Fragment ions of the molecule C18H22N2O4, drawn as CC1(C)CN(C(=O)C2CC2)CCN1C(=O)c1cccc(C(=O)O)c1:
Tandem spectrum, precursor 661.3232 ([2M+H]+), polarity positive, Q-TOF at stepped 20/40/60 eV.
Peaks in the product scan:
140.1080 4
166.1251 3
191.0839 5
192.0659 36
245.1292 20
245.1492 4
263.1395 23
331.1658 100
CCS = 246.7
